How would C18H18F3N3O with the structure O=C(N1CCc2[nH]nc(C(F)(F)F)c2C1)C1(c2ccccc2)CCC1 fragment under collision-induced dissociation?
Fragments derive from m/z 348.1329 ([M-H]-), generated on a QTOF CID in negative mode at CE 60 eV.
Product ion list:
73.009,"10" 91.030,"3" 93.015,"35" 113.020,"18" 117.034,"14" 121.020,"2" 141.027,"12" 161.033,"100" 188.044,"32" 216.039,"4" 278.073,"4"
CCS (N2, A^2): 177.8
